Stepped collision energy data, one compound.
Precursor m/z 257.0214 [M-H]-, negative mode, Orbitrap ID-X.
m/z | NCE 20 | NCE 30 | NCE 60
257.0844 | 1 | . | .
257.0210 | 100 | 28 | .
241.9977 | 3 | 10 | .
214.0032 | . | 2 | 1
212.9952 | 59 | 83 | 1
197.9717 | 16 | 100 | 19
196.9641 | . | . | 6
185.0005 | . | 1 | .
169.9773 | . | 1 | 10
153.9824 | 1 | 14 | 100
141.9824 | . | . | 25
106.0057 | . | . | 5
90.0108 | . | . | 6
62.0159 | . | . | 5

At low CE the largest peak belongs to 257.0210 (C11H10ClO5-); by high CE, 153.9824 (C7H3ClO2-) is largest.
1. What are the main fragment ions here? 241.9977 C10H7ClO5-; 212.9952 C9H6ClO4-; 197.9717 C8H3ClO4-; 153.9824 C7H3ClO2-; 141.9824 C6H3ClO2-
2. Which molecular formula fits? C11H11ClO5
3. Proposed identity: 4-hydroxy-6-methoxy-7-chloromellein
4. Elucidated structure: COc1cc2c(c(O)c1Cl)C(=O)OC(C)C2O
